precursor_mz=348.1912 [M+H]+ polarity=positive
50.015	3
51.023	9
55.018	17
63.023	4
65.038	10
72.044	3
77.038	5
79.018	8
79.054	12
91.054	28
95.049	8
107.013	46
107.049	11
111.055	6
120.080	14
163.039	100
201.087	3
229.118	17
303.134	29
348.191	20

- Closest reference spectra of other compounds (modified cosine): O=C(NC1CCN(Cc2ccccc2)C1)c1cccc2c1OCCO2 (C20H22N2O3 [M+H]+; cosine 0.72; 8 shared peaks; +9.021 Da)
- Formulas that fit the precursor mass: C12H26N7O3P (+1.3 ppm), C18H25N3O4 (-1.7 ppm), C11H22FN9O3 (+2.8 ppm), C15H26FN3O5 (-5.0 ppm); 18 CHNOPSFCl formulas within 5 ppm
- What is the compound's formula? C18H25N3O4
- Ion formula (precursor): C18H26N3O4+
- Which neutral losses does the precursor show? C2H7N (dimethylamine or ethylamine) to 303.134
- What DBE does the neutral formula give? 8
- Contained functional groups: amide, urea, benzene ring, piperidine
- SMILES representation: CN(C)C(=O)N1CCC(CNC(=O)c2cccc3c2OCCO3)CC1
- MS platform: Orbitrap ID-X, MSn scans merged into one pseudo-MS2
- Collision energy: merged NCE 20/30/40/60
